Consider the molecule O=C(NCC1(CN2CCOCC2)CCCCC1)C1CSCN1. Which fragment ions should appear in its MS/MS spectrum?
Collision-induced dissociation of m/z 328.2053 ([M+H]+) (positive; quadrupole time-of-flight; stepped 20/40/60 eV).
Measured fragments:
- above 30% of base peak: 328.206
- 5-30%: 67.054 / 88.022 / 100.076 / 109.101 / 195.150 / 241.137
- below 5%: 81.070 / 112.075 / 126.128 / 133.043 / 138.128 / 154.123 / 196.170 / 247.156 / 282.218
CCS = 172.3
